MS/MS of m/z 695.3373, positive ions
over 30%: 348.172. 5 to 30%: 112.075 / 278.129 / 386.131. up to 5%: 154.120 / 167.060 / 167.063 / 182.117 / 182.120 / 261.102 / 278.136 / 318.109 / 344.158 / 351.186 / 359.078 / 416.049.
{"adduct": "[2M+H]+", "formula": "C18H22FN3O3", "rdbe": "9", "smiles": "CCCC(=O)N1CCCC(c2nc(COc3cccc(F)c3)no2)C1", "instrument": "Bruker timsTOF Pro 2", "collision_energy": "20/40/60 eV combined", "ccs": "253.7"}
